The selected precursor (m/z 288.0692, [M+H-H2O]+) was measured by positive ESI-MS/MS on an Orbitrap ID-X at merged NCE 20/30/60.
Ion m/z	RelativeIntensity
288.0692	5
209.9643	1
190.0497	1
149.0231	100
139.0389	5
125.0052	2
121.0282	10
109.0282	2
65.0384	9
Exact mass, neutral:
305.0722
Precursor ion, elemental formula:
C15H14NO3S+
Give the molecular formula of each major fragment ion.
149.0231 C8H5O3+; 121.0282 C7H5O2+; 65.0384 C5H5+
Assign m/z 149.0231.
C8H5O3+
Determine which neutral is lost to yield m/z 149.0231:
C7H9NS
Determine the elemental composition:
C15H15NO4S
Double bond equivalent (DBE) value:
9
What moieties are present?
amide; alcohol; benzene ring; thiophene
Can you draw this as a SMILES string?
Cc1ccsc1C(O)CNC(=O)c1ccc2c(c1)OCO2
